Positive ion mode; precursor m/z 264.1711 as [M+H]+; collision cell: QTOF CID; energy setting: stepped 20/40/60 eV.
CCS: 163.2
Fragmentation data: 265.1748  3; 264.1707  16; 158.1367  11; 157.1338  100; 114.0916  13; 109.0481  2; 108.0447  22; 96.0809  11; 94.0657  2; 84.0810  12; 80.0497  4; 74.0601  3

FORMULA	C14H21N3O2
NAME	3-methyl-2-{6-methyl-octahydro-2H-pyrido[4,3-b][1,4]oxazine-4-carbonyl}-1H-pyrrole
SMILES	Cc1cc[nH]c1C(=O)N1CCOC2CCN(C)CC21
